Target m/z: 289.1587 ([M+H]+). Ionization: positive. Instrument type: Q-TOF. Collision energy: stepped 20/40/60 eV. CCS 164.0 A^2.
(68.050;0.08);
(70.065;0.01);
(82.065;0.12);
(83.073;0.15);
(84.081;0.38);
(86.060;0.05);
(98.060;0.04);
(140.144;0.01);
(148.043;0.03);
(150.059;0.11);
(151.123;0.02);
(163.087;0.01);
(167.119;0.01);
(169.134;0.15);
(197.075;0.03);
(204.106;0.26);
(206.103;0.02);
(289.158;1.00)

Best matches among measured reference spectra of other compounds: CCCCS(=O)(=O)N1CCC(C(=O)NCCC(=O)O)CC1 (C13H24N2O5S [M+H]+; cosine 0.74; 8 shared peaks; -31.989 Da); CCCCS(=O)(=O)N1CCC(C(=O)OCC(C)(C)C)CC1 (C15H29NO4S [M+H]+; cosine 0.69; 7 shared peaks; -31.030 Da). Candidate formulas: C21H20O (0.0 ppm), C13H24N2O3S (+2.3 ppm), C8H19F3N6O2 (-2.6 ppm), C11H21FN6S (-6.3 ppm), C15H25ClO3 (+7.6 ppm); 17 CHNOPSFCl formulas within 10 ppm. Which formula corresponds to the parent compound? C13H24N2O3S. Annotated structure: CCCCS(=O)(=O)N1CCCC(N2CCCC2=O)C1. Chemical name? 1-[1-(butane-1-sulfonyl)piperidin-3-yl]pyrrolidin-2-one.
